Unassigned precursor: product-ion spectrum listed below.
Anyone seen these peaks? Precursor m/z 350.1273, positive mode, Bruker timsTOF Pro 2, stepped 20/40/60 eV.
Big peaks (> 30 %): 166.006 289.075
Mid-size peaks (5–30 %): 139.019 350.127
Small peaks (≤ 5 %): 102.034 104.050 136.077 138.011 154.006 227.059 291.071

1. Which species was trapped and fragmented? [M+H]+
2. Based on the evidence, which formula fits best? C17H20ClN3O3
3. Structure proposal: C1CCc2c(CNc3ccc(C(=O)NCCO)c(Cl)c3)noc2C1
